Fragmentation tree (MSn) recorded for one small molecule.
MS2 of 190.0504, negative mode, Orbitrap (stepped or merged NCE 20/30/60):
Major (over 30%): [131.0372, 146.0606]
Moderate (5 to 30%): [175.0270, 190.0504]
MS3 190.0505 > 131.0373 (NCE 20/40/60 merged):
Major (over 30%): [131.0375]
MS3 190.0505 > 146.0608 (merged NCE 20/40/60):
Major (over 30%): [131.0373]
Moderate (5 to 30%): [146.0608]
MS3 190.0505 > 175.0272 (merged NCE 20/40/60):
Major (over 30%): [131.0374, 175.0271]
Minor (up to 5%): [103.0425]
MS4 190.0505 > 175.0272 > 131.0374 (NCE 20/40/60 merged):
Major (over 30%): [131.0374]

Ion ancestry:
C10H8NO3- -(C2H3O2)-> C8H5NO-
C10H8NO3- -(CO2)-> C9H8NO-
C10H8NO3- -(CH3)-> C9H5NO3- -(CO2)-> C8H5NO-
- What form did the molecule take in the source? [M-H]-
- Elemental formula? C10H9NO3
- How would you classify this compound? Indoles and derivatives
- Structure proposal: COc1ccc2[nH]cc(C(=O)O)c2c1
- Compound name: 5-Methoxy-1H-indole-3-carboxylic acid
